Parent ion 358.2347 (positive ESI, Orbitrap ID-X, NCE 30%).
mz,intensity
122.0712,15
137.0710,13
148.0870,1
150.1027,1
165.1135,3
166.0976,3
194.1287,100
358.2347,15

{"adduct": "[M+H]+", "neutral_mass": "357.2277", "formula": "C18H27N7O", "precursor_ion": "C18H28N7O+", "smiles": "N(CCCN1CCN(c2ncccn2)CC1)C(=O)c1cc(C)nn1CC"}
